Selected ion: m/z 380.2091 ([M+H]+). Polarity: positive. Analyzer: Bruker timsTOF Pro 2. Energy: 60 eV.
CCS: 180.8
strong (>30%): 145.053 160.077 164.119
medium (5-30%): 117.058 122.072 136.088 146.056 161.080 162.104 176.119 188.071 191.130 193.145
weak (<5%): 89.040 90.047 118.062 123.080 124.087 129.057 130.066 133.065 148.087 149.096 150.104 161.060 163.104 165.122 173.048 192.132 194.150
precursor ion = C21H26N5O2+
formula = C21H25N5O2
smiles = COc1ccc2[nH]cc(CC(=O)N3CCCC(c4n[nH]c(C5CC5)n4)C3)c2c1
